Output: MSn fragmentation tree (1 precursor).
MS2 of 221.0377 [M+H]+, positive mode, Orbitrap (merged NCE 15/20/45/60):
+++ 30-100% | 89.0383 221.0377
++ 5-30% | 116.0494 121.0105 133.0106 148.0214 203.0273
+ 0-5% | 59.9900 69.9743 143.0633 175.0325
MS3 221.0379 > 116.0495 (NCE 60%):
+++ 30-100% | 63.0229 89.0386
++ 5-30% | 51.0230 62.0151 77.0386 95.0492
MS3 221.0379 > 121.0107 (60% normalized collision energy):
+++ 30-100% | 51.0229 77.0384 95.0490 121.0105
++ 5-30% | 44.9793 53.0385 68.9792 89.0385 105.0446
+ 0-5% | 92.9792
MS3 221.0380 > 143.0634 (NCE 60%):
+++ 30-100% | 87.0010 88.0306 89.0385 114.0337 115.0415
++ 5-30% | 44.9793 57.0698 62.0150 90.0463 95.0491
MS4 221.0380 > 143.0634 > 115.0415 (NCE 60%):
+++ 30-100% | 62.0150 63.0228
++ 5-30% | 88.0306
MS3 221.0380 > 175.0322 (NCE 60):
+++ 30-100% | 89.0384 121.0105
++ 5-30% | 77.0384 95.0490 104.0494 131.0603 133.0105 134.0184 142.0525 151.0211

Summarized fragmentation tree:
C10H9N2O2S+ -(CH2O2)-> C9H7N2S+
formula: C10H8N2O2S
smiles: Nc1nc(C(=O)O)c(-c2ccccc2)s1
